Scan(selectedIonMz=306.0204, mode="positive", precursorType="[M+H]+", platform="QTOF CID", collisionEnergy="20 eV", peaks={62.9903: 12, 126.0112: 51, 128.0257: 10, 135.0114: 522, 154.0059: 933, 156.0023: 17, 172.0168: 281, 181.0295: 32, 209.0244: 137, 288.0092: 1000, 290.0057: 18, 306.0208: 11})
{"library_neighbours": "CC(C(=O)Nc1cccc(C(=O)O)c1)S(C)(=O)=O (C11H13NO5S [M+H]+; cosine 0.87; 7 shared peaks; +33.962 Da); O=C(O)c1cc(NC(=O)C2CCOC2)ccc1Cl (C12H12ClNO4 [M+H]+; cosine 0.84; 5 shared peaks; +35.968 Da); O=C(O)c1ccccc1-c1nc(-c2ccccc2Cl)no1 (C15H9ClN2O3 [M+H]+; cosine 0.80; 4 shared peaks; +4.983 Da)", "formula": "C11H12ClNO5S", "name": "3-chloro-5-(2-methanesulfonylpropanamido)benzoic acid", "smiles": "CC(C(=O)Nc1cc(Cl)cc(C(=O)O)c1)S(C)(=O)=O"}
